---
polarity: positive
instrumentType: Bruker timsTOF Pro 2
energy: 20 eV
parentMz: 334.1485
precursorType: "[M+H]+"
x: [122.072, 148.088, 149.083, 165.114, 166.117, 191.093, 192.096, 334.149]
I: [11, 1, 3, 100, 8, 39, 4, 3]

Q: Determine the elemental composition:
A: C16H17F2N5O
Q: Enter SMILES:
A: O=C(NCc1cc(F)ccc1F)N1CCN(c2ncccn2)CC1
Q: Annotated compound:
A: N-[(2,5-difluorophenyl)methyl]-4-(pyrimidin-2-yl)piperazine-1-carboxamide
